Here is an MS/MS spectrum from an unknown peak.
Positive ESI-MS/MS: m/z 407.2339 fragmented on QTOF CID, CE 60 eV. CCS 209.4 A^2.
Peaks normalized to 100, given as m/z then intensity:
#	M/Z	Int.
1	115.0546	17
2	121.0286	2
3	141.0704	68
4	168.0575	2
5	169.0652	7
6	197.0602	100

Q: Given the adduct [M+H]+, what is the neutral mass? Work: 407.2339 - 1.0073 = 406.2266 Da.
10 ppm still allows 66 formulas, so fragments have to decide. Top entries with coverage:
C22H31FN2O4 -0.4 ppm, 49%
C18H30N8OS +0.7 ppm, 48%
C23H35O4P -1.7 ppm, 49%
C25H30N2O3 +2.4 ppm, 100%
C19H31N6O2P +5.0 ppm, 100%
Tie-break: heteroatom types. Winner C25H30N2O3 (+2.4 ppm, RDBE 12); runner-up C19H31N6O2P needs more element kinds.
Main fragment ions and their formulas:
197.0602 C13H9O2+, loss of C12H22N2O
169.0652 C12H9O+, loss of C13H22N2O2
141.0704 C11H9+, loss of C14H22N2O3
Pretty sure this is O=C(c1ccc(Oc2ccccc2)cc1)N1CCC(C(=O)N2CCCCCC2)CC1 - formula checks out as C25H30N2O3.
